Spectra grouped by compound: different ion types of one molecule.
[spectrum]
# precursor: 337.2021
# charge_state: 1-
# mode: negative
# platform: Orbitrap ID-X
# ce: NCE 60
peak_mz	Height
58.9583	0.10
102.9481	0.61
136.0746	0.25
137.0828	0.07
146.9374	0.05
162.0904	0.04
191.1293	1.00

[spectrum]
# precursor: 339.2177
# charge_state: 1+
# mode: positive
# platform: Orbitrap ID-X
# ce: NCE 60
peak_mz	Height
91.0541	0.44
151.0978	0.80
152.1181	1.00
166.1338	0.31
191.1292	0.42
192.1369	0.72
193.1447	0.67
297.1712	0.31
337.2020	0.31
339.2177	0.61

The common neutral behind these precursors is 338.2094 from 337.2021 as [M-H]-, 338.2104 from 339.2177 as [M+H]+.
Formula:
C20H26N4O
Determine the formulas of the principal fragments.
from the [M+H]+ precursor, 193.1447 C10H17N4+; 192.1369 C10H16N4+; 152.1181 C8H14N3+; 151.0978 C7H11N4+; 91.0541 C7H7+
Annotation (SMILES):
c1(NC(=O)CCCc2ccccc2)c(C)nc(N2CCCC2)nc1C
